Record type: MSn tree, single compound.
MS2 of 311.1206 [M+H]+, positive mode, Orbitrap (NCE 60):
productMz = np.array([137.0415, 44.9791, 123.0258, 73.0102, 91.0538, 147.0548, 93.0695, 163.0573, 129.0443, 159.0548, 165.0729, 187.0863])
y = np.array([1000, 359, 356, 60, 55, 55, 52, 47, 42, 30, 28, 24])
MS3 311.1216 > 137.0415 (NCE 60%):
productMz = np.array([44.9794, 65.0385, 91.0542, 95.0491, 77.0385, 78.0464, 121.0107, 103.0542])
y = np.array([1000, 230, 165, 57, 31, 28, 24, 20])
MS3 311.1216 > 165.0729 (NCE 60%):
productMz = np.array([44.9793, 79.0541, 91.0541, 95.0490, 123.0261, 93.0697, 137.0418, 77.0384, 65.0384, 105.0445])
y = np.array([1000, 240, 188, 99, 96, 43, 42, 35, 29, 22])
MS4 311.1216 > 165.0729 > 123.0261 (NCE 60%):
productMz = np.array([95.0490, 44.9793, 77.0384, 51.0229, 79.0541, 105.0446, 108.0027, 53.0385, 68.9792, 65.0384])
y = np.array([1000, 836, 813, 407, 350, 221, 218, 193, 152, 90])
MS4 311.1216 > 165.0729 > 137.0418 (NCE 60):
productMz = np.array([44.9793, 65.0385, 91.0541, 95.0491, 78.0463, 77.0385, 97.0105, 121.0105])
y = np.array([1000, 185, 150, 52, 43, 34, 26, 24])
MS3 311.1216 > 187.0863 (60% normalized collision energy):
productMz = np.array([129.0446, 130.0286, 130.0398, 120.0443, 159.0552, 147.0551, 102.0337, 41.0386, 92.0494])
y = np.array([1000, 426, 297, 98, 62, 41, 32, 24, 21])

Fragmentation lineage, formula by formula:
C18H19N2OS+ -(C10H10N2O)-> C8H9S+
C18H19N2OS+ -(C8H6N2O)-> C10H13S+ -(C3H6)-> C7H7S+
C18H19N2OS+ -(C8H6N2O)-> C10H13S+ -(C2H4)-> C8H9S+
C18H19N2OS+ -(C7H8S)-> C11H11N2O+
Q: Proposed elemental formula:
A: C18H18N2OS
Q: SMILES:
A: Cc1ccc(SCCCn2cnc3ccccc3c2=O)cc1
Q: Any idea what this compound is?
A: 3-{3-[(4-methylphenyl)sulfanyl]propyl}-4(3H)-quinazolinone
